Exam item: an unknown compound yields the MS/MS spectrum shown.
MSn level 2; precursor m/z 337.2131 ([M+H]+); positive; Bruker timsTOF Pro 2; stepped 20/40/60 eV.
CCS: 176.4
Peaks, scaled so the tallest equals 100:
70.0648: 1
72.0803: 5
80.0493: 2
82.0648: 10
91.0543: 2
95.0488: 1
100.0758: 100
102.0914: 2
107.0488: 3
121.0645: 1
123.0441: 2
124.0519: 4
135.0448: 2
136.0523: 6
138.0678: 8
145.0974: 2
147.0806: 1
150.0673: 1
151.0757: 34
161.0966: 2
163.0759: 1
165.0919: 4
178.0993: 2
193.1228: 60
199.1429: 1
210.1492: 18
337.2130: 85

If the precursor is [M+H]+, then M = 337.2131 - 1.0073 = 336.2058 Da.
There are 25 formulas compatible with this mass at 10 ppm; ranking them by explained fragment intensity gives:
C18H28N2O4 +2.7 ppm, 97%
C11H25FN8O3 +7.3 ppm, 80%
C11H28N8O2S +0.7 ppm, 78%
The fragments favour C18H28N2O4 (+2.7 ppm; RDBE 6).
Formulas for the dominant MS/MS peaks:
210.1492 C12H20NO2+, loss of C6H9NO2
193.1228 C12H17O2+, loss of C6H12N2O2
151.0757 C9H11O2+, loss of C9H18N2O2
138.0678 C8H10O2+, loss of C10H19N2O2
136.0523 C8H8O2+, loss of C10H21N2O2
100.0758 C5H10NO+, loss of C13H19NO3
82.0648 C5H8N+, loss of C13H21NO4
Cleaved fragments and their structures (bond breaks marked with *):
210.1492 *NCC(C)(C)c1ccc(OC)c(OC)c1
193.1228 *CC(C)(C)c1ccc(OC)c(OC)c1
138.0678 *c1ccc(OC)c(OC)c1
136.0523 *c1ccc(OC)c(OC)c1
Name: (2R,3S)-N-[2-(3,4-dimethoxyphenyl)-2-methylpropyl]-2-methylmorpholine-3-carboxamide; Formula: C18H28N2O4; SMILES: COc1ccc(C(C)(C)CNC(=O)C2NCCOC2C)cc1OC
